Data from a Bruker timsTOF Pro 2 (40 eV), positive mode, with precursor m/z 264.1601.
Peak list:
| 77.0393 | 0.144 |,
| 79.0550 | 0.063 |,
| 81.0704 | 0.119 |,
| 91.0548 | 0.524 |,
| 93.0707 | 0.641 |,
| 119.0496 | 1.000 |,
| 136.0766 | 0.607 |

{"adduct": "[M+H]+", "neutral_mass": "263.1521", "precursor_ion": "C15H22NO3+", "fragments": "136.0766 C8H10NO+; 119.0496 C8H7O+; 93.0707 C7H9+; 91.0548 C7H7+; 81.0704 C6H9+; 79.0550 C6H7+; 77.0393 C6H5+", "diagnostic_ions": "77.0393 = phenyl", "formula": "C15H21NO3", "rdbe": "6", "groups": "amide, alcohol, benzene ring", "smiles": "Cc1ccc(C(=O)NC2(CCO)CCOCC2)cc1"}
